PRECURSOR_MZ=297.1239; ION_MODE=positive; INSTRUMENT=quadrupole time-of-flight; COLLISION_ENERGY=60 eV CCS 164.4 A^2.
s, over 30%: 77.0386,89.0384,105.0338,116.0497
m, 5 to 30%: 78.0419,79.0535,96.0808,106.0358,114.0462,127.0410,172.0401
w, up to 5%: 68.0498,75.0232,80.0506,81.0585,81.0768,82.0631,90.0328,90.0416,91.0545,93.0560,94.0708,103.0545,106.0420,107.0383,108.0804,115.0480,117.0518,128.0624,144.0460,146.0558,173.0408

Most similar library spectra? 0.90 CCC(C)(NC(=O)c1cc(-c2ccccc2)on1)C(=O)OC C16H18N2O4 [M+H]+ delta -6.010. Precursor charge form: [M+H-H2O]+. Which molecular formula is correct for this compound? C17H18N2O4. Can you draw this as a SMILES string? O=C(O)CC1CCCN(C(=O)c2cc(-c3ccccc3)on2)C1.
